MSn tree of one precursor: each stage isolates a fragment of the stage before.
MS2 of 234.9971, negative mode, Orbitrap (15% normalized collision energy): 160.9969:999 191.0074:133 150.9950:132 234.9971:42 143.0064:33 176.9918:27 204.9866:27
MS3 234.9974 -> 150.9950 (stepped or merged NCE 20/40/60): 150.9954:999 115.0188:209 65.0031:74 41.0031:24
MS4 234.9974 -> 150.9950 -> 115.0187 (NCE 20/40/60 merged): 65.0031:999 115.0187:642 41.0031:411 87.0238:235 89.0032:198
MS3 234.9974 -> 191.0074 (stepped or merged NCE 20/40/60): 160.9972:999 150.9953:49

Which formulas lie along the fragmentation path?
C9H6ClF2O3- -(CH2F2O2)-> C8H4ClO- -(ClH)-> C8H3O-
C9H6ClF2O3- -(CO2)-> C8H6ClF2O-
{"adduct": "[M-H]-", "formula": "C9H7ClF2O3", "smiles": "COc1ccc(Cl)cc1C(F)(F)C(=O)O"}
